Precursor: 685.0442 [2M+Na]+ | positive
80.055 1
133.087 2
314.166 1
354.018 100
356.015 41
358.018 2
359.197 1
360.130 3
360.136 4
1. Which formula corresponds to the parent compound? C13H14ClNO5S
2. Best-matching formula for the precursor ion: C26H28Cl2N2NaO10S2+
3. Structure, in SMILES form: COC(=O)C(NC(=O)c1ccc(Cl)s1)C1CC(C(=O)O)C1
4. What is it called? 3-{1-[(5-chlorothiophen-2-yl)formamido]-2-methoxy-2-oxoethyl}cyclobutane-1-carboxylic acid
5. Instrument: Bruker timsTOF Pro 2
6. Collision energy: 40 eV
7. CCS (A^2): 255.8
